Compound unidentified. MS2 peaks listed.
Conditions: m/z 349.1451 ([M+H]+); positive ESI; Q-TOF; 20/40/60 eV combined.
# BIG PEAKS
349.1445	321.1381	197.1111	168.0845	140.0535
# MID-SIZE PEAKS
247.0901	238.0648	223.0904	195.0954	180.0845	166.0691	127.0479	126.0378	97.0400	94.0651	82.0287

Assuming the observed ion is [M+H]+, M is 349.1451 - 1.0073 = 348.1378 Da.
Candidates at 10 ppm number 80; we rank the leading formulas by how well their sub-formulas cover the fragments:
C12H21FN6O3S -0.5 ppm, 94%
C15H20N6O2S +2.8 ppm, 94%
C13H22FN4O4P +4.5 ppm, 94%
Fragment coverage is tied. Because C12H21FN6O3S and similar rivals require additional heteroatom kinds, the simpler C15H20N6O2S is chosen (+2.8 ppm; RDBE 9).
Breaking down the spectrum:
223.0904 C11H15N2OS+, loss of C4H6N4O
197.1111 C10H17N2S+, loss of C5H4N4O2
195.0954 C10H15N2S+, loss of C5H6N4O2
180.0845 C10H14NS+, loss of C5H7N5O2
168.0845 C9H14NS+, loss of C6H7N5O2
140.0535 C7H10NS+, loss of C8H11N5O2
126.0378 C6H8NS+, loss of C9H13N5O2
94.0651 C6H8N+, loss of C9H13N5O2S
82.0287 C4H4NO+, loss of C11H17N5OS
Each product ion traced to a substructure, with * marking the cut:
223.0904 *C(=O)N1CCCC(c2nc(C)c(C)s2)C1
197.1111 *N1CCCC(c2nc(C)c(C)s2)C1
195.0954 *N1CCCC(c2nc(C)c(C)s2)C1
180.0845 *CCCC(C*)c1nc(C)c(C)s1
Correct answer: Cc1nc(C2CCCN(C(=O)c3cn(CC(N)=O)nn3)C2)sc1C with formula C15H20N6O2S
